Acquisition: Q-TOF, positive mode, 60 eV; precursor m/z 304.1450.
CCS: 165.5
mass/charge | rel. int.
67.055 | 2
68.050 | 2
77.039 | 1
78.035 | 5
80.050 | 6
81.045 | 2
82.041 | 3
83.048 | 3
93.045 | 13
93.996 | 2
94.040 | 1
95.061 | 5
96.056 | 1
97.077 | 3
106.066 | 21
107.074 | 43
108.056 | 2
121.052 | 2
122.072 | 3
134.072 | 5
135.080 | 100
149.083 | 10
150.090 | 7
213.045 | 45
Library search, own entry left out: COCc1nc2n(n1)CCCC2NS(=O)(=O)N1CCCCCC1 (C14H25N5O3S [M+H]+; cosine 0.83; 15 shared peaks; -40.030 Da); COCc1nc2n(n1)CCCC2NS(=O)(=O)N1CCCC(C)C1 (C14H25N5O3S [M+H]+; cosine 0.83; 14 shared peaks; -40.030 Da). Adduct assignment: [M+H]+. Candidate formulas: C9H15F2N9O (+3.2 ppm), C11H21N5O3S (+4.0 ppm), C13H22ClN3O3 (+9.1 ppm), C12H22N3O4P (+9.7 ppm), C11H24ClF2N3S (+9.8 ppm); 29 CHNOPSFCl formulas within 10 ppm. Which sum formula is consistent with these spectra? C11H21N5O3S. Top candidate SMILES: CCN(C)S(=O)(=O)NC1CCCn2nc(COC)nc21.
